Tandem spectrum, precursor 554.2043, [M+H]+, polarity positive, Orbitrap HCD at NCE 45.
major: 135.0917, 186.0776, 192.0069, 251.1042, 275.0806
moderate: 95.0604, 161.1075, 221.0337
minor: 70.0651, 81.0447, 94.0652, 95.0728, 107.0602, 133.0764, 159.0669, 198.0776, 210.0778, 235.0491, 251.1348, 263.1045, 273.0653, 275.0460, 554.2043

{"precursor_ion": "C26H24F4N9O+", "formula": "C26H23F4N9O", "smiles": "C1(N2CC(CC#N)(n3cc(-c4ncnc5[nH]ccc45)cn3)C2)CCN(C(=O)c2ccnc(C(F)(F)F)c2F)CC1", "name": "Itacitinib"}
